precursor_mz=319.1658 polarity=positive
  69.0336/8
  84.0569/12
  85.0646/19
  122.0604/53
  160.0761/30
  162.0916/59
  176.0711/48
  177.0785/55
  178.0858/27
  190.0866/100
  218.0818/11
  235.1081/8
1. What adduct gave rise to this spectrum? [M+H]+
2. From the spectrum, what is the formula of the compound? C17H22N2O4
3. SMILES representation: O=C(COc1ccc(N2CCCC2=O)cc1)NCC1CCCO1
4. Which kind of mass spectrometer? Bruker timsTOF Pro 2
5. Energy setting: 40 eV
6. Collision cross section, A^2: 172.3
